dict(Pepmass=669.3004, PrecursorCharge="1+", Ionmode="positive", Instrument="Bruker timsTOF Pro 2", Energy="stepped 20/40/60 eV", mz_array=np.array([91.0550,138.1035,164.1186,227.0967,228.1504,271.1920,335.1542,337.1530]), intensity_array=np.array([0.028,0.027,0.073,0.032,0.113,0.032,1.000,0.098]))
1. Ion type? [2M+H]+
2. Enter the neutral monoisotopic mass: 334.1463
3. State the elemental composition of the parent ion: C32H45N8O4S2+
4. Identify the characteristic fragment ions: 91.0550 = benzyl/tropylium
5. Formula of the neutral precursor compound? C16H22N4O2S
6. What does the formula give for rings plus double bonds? 8
7. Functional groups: sulfonamide; benzene ring
8. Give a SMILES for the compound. CC(NS(=O)(=O)Cc1ccccc1)c1nnc2n1CCCCC2
